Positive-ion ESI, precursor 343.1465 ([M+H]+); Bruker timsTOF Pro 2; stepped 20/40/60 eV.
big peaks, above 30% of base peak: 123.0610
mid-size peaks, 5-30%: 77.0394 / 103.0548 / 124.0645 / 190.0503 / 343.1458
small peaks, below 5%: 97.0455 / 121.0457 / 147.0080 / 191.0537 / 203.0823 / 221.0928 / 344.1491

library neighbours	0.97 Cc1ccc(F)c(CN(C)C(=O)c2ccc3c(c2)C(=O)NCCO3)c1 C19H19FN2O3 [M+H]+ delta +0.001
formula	C19H19FN2O3
fragments	190.0503 C10H8NO3+, 147.0080 C8H3O3+, 123.0610 C8H8F+
name	N-[(4-fluoro-2-methylphenyl)methyl]-N-methyl-5-oxo-2,3,4,5-tetrahydro-1,4-benzoxazepine-7-carboxamide
smiles	Cc1cc(F)ccc1CN(C)C(=O)c1ccc2c(c1)C(=O)NCCO2
